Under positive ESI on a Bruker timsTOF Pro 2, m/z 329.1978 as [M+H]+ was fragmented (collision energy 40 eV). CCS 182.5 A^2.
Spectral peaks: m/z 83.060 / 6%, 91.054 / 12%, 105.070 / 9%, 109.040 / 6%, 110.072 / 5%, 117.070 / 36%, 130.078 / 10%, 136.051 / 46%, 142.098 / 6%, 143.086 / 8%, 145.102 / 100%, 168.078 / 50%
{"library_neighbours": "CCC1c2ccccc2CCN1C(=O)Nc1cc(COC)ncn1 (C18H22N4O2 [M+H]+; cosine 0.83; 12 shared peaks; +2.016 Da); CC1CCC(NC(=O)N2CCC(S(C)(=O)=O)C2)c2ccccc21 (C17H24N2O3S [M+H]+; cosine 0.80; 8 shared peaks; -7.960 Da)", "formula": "C18H24N4O2", "smiles": "COCCn1cc(NC(=O)NCC2CCCc3ccccc32)cn1"}
